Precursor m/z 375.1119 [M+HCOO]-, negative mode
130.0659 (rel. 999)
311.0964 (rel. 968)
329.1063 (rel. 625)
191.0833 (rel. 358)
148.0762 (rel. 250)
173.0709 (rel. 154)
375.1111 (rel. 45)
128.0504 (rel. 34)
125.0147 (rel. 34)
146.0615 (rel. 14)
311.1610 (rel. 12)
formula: C18H19ClN2O2
neutral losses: CH2O2 (formic acid from the adduct) to 329.1063
smiles: O=C(NCCc1ccccc1Cl)NC1c2ccccc2CC1O
instrument: Bruker timsTOF Pro 2
collision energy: stepped 20/40/60 eV
ccs: 187.2
